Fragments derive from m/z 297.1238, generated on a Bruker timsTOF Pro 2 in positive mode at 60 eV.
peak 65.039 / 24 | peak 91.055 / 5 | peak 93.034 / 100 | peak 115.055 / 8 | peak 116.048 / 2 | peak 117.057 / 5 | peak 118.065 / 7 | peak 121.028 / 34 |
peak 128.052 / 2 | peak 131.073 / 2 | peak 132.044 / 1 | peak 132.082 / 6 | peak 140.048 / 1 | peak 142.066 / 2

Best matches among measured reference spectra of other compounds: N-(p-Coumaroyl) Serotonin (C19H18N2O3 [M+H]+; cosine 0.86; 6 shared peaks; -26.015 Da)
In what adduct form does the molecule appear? [M+H]+
Molecular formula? C17H16N2O3
The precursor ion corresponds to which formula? C17H17N2O3+
Is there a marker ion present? 91.055 = benzyl/tropylium
From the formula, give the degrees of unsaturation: 11
Proposed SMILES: O=C1CC(CNC(=O)c2cccc(O)c2)c2ccccc2N1
